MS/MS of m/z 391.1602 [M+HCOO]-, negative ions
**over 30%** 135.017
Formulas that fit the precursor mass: C15H21F3N4O2 (+1.0 ppm), C10H19FN10O3 (-1.6 ppm), C11H28FN4O3PS (+4.7 ppm), C13H27FO9 (-5.5 ppm), C17H24F2O5 (+8.1 ppm); 58 CHNOPSFCl formulas within 10 ppm
Neutral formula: C15H21F3N4O2
Proposed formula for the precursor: C16H22F3N4O4-
Can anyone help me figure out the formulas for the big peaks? 135.017 C4H2F3N2-
Neutral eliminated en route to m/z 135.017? C12H20N2O4
Moieties: urea, piperidine, pyrazole, trifluoromethyl
Annotated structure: O=C(NC1CCOCC1)N1CCC(n2ccc(C(F)(F)F)n2)CC1
Structure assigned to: N-(oxan-4-yl)-4-[3-(trifluoromethyl)-1H-pyrazol-1-yl]piperidine-1-carboxamide
Which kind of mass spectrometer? Bruker timsTOF Pro 2
Energy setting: 60 eV
CCS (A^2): 191.2
